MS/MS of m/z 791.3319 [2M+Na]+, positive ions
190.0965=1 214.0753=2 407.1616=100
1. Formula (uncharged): C19H21FN6O2
2. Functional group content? urea; benzene ring; pyrazole; aryl fluoride
3. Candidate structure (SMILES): Cc1nc(C2(NC(=O)Nc3cc(C)n(-c4cccc(F)c4)n3)CCCC2)no1
4. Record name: 3-[1-(3-fluorophenyl)-5-methyl-1H-pyrazol-3-yl]-1-[1-(5-methyl-1,2,4-oxadiazol-3-yl)cyclopentyl]urea
5. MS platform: Bruker timsTOF Pro 2
6. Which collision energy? 40 eV
7. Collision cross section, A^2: 285.3
